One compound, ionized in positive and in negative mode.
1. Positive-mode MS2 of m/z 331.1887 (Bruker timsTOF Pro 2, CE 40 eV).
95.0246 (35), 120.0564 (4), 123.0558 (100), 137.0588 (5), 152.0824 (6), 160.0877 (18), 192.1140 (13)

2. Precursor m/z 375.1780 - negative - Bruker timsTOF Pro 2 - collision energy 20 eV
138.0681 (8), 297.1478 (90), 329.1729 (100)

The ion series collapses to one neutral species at 330.1814 from 331.1887 as [M+H]+, 330.1798 from 375.1780 as [M+HCOO]-.
Formula	C16H22N6O2
Fragments	from the [M+HCOO]- precursor, 329.1729 C16H21N6O2-; 297.1478 C15H17N6O-; 138.0681 C6H8N3O-
Smiles	CCn1cc(C(=O)NCC2CC(OC)CN2c2ccncn2)cn1
Name	1-ethyl-N-{[(2R,4R)-4-methoxy-1-(pyrimidin-4-yl)pyrrolidin-2-yl]methyl}-1H-pyrazole-4-carboxamide
